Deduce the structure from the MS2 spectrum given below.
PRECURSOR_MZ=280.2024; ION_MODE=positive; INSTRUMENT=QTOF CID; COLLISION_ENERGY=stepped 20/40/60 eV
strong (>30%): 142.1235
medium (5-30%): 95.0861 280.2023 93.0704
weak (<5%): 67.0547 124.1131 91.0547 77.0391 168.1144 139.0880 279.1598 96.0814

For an [M+H]+ ion, the uncharged species has mass 280.2024 - 1.0073 = 279.1951 Da.
There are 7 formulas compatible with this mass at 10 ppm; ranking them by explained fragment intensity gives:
C15H25N3O2 +1.6 ppm, 99%
C8H25N9S -0.9 ppm, 90%
C8H22FN9O +7.1 ppm, 89%
C13H30NO3P -4.3 ppm, 76%
C10H26ClN7 +4.7 ppm, 73%
Best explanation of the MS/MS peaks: C15H25N3O2 (+1.6 ppm, RDBE 5).
Product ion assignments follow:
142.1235 C8H16NO+, loss of C7H10N2O
124.1131 C8H14N+, loss of C7H12N2O2
95.0861 C7H11+, loss of C8H15N3O2
93.0704 C7H9+, loss of C8H17N3O2
67.0547 C5H7+, loss of C10H19N3O2
These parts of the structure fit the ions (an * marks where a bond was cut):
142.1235 *CNC1CCCCC1CO
124.1131 *CNC1CCCCC1C*
95.0861 *CC1CCCCC1*
93.0704 *CC1CCCCC1*
The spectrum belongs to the C15H25N3O2 compound OCC1CCCCC1NCc1nc(C2CCCC2)no1.
